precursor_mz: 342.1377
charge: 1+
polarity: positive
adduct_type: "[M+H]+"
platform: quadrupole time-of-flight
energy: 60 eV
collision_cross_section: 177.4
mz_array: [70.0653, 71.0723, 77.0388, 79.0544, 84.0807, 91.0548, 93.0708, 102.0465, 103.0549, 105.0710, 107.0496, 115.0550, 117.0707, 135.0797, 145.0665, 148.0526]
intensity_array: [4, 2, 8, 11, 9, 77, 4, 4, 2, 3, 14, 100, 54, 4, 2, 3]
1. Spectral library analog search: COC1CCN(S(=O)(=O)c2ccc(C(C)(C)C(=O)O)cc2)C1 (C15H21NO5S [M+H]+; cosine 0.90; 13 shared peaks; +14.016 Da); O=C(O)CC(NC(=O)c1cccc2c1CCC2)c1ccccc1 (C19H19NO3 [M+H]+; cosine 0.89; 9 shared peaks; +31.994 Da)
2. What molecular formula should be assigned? C16H23NO5S
3. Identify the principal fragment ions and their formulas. 117.0707 C9H9+, 115.0550 C9H7+, 79.0544 C6H7+
4. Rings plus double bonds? 6
5. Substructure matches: carboxylic acid, sulfonamide, benzene ring, morpholine
6. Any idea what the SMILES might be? CC1OCCN(S(=O)(=O)c2ccc(C(C)(C)C(=O)O)cc2)C1C
7. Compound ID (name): 2-{4-[(2,3-dimethylmorpholin-4-yl)sulfonyl]phenyl}-2-methylpropanoic acid
